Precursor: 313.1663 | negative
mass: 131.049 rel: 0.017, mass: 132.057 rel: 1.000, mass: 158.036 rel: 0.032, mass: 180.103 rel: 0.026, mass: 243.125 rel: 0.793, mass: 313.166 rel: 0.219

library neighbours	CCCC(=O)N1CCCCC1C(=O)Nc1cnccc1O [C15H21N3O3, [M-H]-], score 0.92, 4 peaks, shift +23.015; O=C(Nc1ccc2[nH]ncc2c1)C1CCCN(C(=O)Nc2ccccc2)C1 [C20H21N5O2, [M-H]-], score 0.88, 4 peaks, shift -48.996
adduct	[M-H]-
formula	C17H22N4O2
fragments	243.125 C13H15N4O-, 158.036 C8H4N3O-, 132.057 C7H6N3-
smiles	CCCC(=O)N1CCCCC1C(=O)Nc1nc2ccccc2[nH]1
instrument	Orbitrap ID-X, MSn scans merged into one pseudo-MS2
collision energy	merged NCE 20/30/40/60
